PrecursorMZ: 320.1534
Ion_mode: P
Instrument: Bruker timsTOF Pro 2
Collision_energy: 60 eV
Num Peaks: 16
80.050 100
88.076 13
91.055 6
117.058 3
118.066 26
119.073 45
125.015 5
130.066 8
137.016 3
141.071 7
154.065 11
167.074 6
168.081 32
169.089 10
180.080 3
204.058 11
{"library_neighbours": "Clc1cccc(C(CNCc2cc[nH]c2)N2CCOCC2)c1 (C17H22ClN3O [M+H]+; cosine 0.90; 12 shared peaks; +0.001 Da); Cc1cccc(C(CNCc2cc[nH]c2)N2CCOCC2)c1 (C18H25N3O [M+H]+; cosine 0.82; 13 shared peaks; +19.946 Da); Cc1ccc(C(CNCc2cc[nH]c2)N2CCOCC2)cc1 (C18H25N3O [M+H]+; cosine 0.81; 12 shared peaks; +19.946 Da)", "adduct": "[M+H]+", "neutral_mass": "319.1451", "candidate_formulas": "C9H20F3N5O4 (-1.9 ppm), C16H27Cl2NO (-2.7 ppm), C17H22ClN3O (+3.1 ppm), C10H24F2N3O4P (-3.5 ppm); 33 CHNOPSFCl formulas within 10 ppm", "formula": "C17H22ClN3O", "diagnostic_ions": "125.015 = chlorobenzyl; 91.055 = benzyl/tropylium", "smiles": "Clc1ccc(C(CNCc2cc[nH]c2)N2CCOCC2)cc1", "name": "[2-(4-chlorophenyl)-2-(morpholin-4-yl)ethyl][(1H-pyrrol-3-yl)methyl]amine"}
